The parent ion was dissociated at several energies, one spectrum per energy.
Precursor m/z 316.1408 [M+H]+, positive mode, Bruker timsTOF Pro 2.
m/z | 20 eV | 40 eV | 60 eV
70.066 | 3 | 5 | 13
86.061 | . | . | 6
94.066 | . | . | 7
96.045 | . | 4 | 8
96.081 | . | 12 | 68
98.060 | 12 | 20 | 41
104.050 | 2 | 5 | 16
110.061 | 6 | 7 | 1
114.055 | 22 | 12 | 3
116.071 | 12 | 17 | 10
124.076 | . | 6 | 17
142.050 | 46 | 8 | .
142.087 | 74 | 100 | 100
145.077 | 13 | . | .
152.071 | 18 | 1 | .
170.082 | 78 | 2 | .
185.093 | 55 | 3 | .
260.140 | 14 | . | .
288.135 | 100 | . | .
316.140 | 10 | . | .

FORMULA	C15H17N5O3
SMILES	CC(C(=O)N1CCC(C(=O)O)C1)n1nnc(-c2ccccc2)n1
